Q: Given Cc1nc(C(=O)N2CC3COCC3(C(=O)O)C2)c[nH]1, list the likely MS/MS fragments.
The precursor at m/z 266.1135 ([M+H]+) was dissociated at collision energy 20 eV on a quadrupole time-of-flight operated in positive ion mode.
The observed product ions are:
MZ: 109.040, rel_int: 62, ann: C5H5N2O+
MZ: 112.076, rel_int: 3, ann: C6H10NO+
MZ: 120.081, rel_int: 2
MZ: 127.051, rel_int: 14
MZ: 140.071, rel_int: 8, ann: C7H10NO2+
MZ: 158.082, rel_int: 52, ann: C7H12NO3+
MZ: 248.103, rel_int: 10, ann: C12H14N3O3+
MZ: 266.114, rel_int: 100, ann: C12H16N3O4+
CCS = 159.7
